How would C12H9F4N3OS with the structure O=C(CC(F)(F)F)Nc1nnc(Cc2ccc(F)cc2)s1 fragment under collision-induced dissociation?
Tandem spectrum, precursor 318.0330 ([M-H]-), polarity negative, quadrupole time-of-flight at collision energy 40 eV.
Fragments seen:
# Strong (above 30% of base peak)
131.006, 151.013
# Medium (5-30%)
108.991, 111.000, 143.980, 208.035
# Weak (below 5%)
65.999
